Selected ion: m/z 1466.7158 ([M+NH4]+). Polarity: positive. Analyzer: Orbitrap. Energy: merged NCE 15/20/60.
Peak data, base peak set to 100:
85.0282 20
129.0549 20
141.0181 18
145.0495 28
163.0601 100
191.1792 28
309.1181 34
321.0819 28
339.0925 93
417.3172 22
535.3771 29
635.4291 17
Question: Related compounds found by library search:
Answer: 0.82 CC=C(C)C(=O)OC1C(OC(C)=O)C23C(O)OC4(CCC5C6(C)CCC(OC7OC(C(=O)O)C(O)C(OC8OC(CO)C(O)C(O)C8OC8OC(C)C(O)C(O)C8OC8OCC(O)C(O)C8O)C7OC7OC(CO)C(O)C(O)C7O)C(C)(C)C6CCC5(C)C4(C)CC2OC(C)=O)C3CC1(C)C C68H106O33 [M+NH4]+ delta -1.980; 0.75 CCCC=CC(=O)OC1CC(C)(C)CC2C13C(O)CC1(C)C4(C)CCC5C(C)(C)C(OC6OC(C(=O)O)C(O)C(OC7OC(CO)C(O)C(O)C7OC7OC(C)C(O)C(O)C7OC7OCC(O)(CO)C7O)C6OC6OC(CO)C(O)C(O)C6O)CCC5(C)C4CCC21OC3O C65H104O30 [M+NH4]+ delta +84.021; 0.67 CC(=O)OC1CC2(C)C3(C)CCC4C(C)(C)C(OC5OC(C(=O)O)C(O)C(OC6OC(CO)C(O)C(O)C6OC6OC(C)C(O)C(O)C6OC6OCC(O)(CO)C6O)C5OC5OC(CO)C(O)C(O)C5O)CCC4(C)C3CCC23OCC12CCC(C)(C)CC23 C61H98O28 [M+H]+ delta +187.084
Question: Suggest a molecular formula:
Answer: C69H108O32
Question: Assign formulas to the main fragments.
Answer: 309.1181 C12H21O9+; 163.0601 C6H11O5+; 145.0495 C6H9O4+; 129.0549 C6H9O3+; 85.0282 C4H5O2+
Question: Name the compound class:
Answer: Lipids and lipid-like molecules > Prenol lipids > Terpene glycosides
Question: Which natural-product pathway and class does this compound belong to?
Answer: Terpenoids / Triterpenoids
Question: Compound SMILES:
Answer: CC=C(C)C(=O)OC1C(OC(=O)C(C)=CC)C23C(O)CC4(C)C5(C)CCC6C(C)(C)C(OC7OC(C(=O)O)C(O)C(OC8OC(CO)C(O)C(O)C8OC8OC(C)C(O)C(O)C8OC8OCC(O)C(O)C8O)C7OC7OC(CO)C(O)C(O)C7O)CCC6(C)C5CCC4(OC2O)C3CC1(C)C
Question: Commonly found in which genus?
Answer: Maesa
